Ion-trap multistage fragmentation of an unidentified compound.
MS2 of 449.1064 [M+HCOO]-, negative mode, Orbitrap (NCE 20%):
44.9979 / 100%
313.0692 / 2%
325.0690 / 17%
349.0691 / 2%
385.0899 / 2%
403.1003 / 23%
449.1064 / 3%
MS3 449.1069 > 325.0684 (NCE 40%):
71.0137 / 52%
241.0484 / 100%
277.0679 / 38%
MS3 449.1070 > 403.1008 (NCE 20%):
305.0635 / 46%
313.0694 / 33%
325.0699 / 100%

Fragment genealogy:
C22H22FO7S- -(CH2O2)-> C21H20FO5S-
What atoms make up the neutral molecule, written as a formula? C21H21FO5S. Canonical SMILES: OCC1OC(c2ccc(F)c(Cc3cc4ccccc4s3)c2)C(O)C(O)C1O. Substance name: Ipragliflozin.
